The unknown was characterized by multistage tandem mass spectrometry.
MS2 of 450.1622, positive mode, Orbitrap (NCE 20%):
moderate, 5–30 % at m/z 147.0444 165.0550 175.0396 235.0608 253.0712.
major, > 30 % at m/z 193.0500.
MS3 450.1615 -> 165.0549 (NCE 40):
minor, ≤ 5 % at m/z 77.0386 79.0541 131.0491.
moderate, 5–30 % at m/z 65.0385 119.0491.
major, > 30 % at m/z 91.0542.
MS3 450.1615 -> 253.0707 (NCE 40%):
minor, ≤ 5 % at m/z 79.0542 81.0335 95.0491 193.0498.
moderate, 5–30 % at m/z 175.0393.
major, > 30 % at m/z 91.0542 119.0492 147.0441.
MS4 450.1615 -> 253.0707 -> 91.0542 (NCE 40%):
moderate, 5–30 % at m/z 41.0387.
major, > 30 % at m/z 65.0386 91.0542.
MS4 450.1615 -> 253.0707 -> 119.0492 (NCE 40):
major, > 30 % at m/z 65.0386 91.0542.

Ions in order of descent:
C18H28NO12+ -(C9H19NO9)-> C9H9O3+
C18H28NO12+ -(C6H15NO6)-> C12H13O6+ -(C5H6O6)-> C7H7+
C18H28NO12+ -(C6H15NO6)-> C12H13O6+ -(C4H6O5)-> C8H7O+
1. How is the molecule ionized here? [M+NH4]+
2. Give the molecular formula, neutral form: C18H24O12
3. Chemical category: Prenol lipids / Terpene glycosides
4. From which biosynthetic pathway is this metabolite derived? Terpenoids > Monoterpenoids
5. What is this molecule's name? Asperulosidic acid
6. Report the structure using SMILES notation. CC(=O)OCC1=CC(O)C2C(C(=O)O)=COC(OC3OC(CO)C(O)C(O)C3O)C12
